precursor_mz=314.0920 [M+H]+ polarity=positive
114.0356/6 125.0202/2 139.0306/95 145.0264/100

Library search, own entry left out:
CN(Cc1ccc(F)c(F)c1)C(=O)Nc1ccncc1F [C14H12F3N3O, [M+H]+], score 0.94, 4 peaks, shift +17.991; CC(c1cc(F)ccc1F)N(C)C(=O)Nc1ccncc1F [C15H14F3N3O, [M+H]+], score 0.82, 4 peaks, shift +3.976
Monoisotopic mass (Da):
313.0838
Suggest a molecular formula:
C14H11F4N3O
What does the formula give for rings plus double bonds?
9
Top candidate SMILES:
CN(Cc1cc(F)c(F)c(F)c1)C(=O)Nc1ccncc1F
MS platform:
Bruker timsTOF Pro 2
Energy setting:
40 eV
Collision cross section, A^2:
169.8
